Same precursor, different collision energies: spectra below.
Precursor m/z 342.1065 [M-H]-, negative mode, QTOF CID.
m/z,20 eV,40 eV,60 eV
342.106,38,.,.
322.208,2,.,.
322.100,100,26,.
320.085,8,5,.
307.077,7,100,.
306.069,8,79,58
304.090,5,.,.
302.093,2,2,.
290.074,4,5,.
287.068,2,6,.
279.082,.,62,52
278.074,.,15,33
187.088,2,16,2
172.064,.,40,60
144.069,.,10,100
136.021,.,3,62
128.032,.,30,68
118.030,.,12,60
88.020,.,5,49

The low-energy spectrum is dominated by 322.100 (C18H13FN3O2-), the high-energy spectrum by 144.069 (C9H8N2-).
{"fragments": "322.100 C18H13FN3O2-, 307.077 C17H10FN3O2-, 306.069 C17H9FN3O2-, 278.074 C16H9FN3O-, 172.064 C10H8N2O-, 144.069 C9H8N2-, 136.021 C7H3FNO-, 128.032 C6H4F2N-", "formula": "C18H15F2N3O2", "smiles": "COc1cccc(-c2nc(C(=O)Nc3ccc(F)cc3F)c(C)[nH]2)c1"}
